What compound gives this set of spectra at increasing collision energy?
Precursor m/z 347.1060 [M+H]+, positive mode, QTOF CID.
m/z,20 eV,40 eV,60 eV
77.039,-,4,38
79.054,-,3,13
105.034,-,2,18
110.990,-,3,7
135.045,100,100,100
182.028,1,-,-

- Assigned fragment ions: 135.045 C8H7O2+; 105.034 C7H5O+; 79.054 C6H7+; 77.039 C6H5+
- Neutral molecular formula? C17H18N2O4S
- 2D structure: N(C)(Cc1ccc2c(c1)OCO2)C(=O)CCNC(=O)c1cccs1
